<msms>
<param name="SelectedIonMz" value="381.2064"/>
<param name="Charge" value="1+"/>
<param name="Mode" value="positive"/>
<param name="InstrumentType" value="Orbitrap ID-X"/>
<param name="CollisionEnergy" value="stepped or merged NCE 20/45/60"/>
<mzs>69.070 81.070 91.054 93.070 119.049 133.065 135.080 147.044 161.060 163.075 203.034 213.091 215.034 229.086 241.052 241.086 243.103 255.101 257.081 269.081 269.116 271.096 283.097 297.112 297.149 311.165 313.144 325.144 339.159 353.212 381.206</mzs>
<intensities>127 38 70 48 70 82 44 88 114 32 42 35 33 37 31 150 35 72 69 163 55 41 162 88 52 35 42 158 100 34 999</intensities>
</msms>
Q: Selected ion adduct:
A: [M+H]+
Q: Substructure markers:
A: 91.054 = benzyl/tropylium
Q: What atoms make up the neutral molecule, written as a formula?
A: C24H28O4
Q: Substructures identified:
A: phenol; benzene ring
Q: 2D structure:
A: C=CC(C)(C)c1cc2c(O)c3c(c(C(C)(C)C=C)c2oc1=O)OC(C)(C)C=C3
Q: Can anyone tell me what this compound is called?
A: Clausarin
Q: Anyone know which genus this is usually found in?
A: Citrus
